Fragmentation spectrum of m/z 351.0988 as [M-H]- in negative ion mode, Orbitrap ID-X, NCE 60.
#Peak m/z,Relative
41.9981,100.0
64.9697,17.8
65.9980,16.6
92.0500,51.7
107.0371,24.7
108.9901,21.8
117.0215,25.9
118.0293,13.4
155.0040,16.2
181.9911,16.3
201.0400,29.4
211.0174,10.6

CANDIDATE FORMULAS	C19H16N2O5 (+0.4 ppm), C12H16N8O3S (-1.5 ppm), C11H24Cl2F2N4S (-1.7 ppm), C14H19F3N2O3S (-2.2 ppm); 50 CHNOPSFCl formulas within 5 ppm
FORMULA	C14H19F3N2O3S
FRAGMENTS	181.9911 C7H4NO3S-, 155.0040 C6H5NO2S-, 118.0293 C7H4NO-, 117.0215 C7H3NO-, 108.9901 C3F3O-, 92.0500 C6H6N-, 64.9697 HO2S-, 41.9981 CNO-
RDBE	5
SMILES	CCCCN(C)S(=O)(=O)c1ccc(NC(=O)CC(F)(F)F)cc1
